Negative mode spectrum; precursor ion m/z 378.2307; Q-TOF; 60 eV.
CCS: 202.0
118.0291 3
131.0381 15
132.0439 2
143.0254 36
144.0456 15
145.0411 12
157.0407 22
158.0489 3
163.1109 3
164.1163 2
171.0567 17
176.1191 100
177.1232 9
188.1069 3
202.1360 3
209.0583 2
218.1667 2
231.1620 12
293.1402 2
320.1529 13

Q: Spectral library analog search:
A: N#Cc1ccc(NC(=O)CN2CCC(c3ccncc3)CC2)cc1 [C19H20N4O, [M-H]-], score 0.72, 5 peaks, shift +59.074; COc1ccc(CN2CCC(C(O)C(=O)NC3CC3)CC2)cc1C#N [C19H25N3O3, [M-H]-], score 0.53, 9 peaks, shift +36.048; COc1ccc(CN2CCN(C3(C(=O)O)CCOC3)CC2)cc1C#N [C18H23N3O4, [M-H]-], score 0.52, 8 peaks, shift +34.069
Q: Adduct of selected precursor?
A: [M-H]-
Q: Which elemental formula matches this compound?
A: C22H29N5O
Q: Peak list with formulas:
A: 176.1191 C10H14N3-, 171.0567 C10H7N2O-, 157.0407 C9H5N2O-, 144.0456 C9H6NO-, 143.0254 C8H3N2O-
Q: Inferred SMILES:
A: COc1ccc(CN2CCCC(c3n[nH]c(C4CCCCC4)n3)C2)cc1C#N
